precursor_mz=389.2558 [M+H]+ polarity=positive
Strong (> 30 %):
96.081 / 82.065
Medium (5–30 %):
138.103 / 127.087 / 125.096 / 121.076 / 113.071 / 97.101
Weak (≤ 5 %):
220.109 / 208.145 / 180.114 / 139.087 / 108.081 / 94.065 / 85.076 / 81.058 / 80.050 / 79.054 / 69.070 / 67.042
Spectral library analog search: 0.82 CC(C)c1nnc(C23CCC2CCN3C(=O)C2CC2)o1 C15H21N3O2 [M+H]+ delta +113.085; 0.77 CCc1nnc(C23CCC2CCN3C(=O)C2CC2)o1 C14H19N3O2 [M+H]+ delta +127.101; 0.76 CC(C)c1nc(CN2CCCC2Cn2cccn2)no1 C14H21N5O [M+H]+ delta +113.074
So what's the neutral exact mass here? 388.2474
Formula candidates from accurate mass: C14H32N10OS (+1.0 ppm), C21H32N4O3 (+2.8 ppm), C18H36ClF3N2O (+4.4 ppm), C17H36F3N2O2P (+4.8 ppm); 33 CHNOPSFCl formulas within 10 ppm
Which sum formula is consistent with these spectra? C21H32N4O3
Q: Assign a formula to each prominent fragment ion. 97.101 C7H13+, 96.081 C6H10N+, 82.065 C5H8N+
Translate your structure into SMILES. CC(C)c1nnc(C23CCC2CCN3C(=O)CNC(=O)CC2CCCCC2)o1
MS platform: Bruker timsTOF Pro 2
Collision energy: 60 eV
CCS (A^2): 196.4
